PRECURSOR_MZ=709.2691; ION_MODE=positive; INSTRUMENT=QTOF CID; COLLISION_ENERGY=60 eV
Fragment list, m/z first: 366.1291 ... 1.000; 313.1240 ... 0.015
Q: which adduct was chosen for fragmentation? [2M+Na]+
Molecular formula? C17H20F3NO3
Formula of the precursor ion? C34H40F6N2NaO6+
Q: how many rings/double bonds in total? 7
